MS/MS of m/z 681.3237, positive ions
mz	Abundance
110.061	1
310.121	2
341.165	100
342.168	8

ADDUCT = [2M+H]+
FORMULA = C15H24N4O3S
SMILES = CN1C(=O)CC(CNS(=O)(=O)CCC2CC2)C1c1nccn1C
INSTRUMENT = Bruker timsTOF Pro 2
COLLISION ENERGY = 40 eV
CCS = 261.9
